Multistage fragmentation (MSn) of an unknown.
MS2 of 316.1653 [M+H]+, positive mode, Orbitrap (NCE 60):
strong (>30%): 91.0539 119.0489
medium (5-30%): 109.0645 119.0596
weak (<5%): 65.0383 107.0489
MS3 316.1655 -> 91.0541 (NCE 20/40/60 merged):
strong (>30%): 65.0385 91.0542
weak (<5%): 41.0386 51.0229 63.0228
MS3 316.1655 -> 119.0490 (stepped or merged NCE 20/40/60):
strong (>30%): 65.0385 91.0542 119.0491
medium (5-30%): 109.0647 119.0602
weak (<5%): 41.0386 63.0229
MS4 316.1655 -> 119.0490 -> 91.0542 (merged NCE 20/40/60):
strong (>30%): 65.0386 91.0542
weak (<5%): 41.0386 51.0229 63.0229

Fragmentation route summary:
C17H22N3O3+ -(C10H15N3O3)-> C7H7+
C17H22N3O3+ -(C9H15N3O2)-> C8H7O+ -(CO)-> C7H7+
{"formula": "C17H21N3O3", "smiles": "c1ccc(C)c(C(=O)N2CCC3(CC2)C(=O)N(C)C(=O)N3C)c1"}
